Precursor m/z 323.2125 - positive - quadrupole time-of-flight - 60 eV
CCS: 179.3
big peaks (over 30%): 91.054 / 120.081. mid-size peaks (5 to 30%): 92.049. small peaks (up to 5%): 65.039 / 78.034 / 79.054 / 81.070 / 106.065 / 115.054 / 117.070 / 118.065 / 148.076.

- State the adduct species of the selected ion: [M+H]+
- Formula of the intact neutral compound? C21H26N2O
- Key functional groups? amide; benzene ring; pyridine
- SMILES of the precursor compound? O=C(CCCc1ccccn1)NC1(Cc2ccccc2)CCCC1
